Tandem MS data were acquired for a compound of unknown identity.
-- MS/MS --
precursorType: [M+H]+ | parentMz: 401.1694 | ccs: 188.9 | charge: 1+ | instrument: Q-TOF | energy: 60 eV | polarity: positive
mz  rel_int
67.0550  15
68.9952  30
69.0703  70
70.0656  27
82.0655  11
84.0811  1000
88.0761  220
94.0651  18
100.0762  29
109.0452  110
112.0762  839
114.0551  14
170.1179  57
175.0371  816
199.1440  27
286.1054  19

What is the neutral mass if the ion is [M+H]+? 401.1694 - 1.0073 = 400.1621 Da.
Mass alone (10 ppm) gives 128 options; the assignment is C19H23F3N2O4, error +2.8 ppm, RDBE 8.
Top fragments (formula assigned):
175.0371 C8H6F3O+, loss of C11H18N2O3
170.1179 C9H16NO2+, loss of C10H8F3NO2
112.0762 C6H10NO+, loss of C13H14F3NO3
88.0761 C4H10NO+, loss of C15H14F3NO3
84.0811 C5H10N+, loss of C14H14F3NO4; tetrahydropyridinium (piperidine type)
69.0703 C5H9+, loss of C14H15F3N2O4
Verdict: O=C(Cc1ccc(OC(F)(F)F)cc1)N1CCCC(C(=O)N2CCOCC2)C1 (formula C19H23F3N2O4).
No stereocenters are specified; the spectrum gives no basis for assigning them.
